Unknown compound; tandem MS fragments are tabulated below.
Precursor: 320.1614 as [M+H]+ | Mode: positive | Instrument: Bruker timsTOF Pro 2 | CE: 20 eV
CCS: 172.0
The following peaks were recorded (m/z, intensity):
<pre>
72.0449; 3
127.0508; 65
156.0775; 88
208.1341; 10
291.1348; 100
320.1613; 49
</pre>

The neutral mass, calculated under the [M+H]+ assumption, is 320.1614 - 1.0073 = 319.1541 Da.
For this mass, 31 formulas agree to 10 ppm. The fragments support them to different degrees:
C13H22FN3O5 -0.7 ppm, 100%
C9H21N9O2S +0.7 ppm, 100%
C16H21N3O4 +2.9 ppm, 100%
C11H22ClN7O2 +5.6 ppm, 100%
Tied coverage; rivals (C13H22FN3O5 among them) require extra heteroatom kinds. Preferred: C16H21N3O4, +2.9 ppm, RDBE 8.
Annotated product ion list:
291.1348 C15H19N2O4+, loss of CH3N
208.1341 C12H18NO2+, loss of C4H4N2O2
156.0775 C6H10N3O2+, loss of C10H12O2
127.0508 C5H7N2O2+, loss of C11H15NO2
Matched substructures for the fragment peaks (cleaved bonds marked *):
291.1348 *C(=O)NC(*)C(=O)NCCOc1cccc2c1OC(C)(C)C2
208.1341 *NCCOc1cccc2c1OC(C)(C)C2
156.0775 *CCNC(=O)C1CNC(=O)N1
In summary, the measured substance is CC1(C)Cc2cccc(OCCNC(=O)C3CNC(=O)N3)c2O1, of composition C16H21N3O4.
